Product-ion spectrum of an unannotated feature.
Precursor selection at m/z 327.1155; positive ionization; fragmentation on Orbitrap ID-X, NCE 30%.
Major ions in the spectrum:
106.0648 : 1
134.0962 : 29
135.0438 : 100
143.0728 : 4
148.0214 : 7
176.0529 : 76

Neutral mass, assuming [M+H]+: 327.1155 - 1.0073 = 326.1082 Da.
Of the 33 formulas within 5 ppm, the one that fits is C18H18N2O2S (-2.1 ppm, RDBE 11).
Annotated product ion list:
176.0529 C10H10NS+, loss of C8H9NO2
148.0214 C8H6NS+, loss of C10H13NO2
135.0438 C8H7O2+, loss of C10H12N2S; methylenedioxybenzyl or methoxybenzoyl
134.0962 C9H12N+, loss of C9H7NO2S
Putative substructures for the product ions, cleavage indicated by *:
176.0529 *C(=S)N1CCCc2ccccc21
135.0438 *C(=O)c1ccccc1OC
134.0962 *N1CCCc2ccccc21
Solution: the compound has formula C18H18N2O2S and SMILES S=C(NC(=O)c1ccccc1OC)N1CCCc2ccccc21.
